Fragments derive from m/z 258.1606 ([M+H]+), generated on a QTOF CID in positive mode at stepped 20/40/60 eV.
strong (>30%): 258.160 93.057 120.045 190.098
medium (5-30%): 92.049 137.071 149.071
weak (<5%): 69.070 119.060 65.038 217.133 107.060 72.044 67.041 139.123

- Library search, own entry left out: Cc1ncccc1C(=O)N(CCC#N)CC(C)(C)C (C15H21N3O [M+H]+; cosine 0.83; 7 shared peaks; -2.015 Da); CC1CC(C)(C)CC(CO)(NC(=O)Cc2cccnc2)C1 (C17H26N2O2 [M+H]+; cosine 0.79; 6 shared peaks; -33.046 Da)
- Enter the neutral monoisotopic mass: 257.1528
- What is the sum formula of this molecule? C15H19N3O
- Fragmentation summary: 190.098 C10H12N3O+; 137.071 C7H9N2O+; 120.045 C7H6NO+; 93.057 C6H7N+; 92.049 C6H6N+
- Predicted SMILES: CC(C1CC1)N(CCC#N)C(=O)Cc1cccnc1
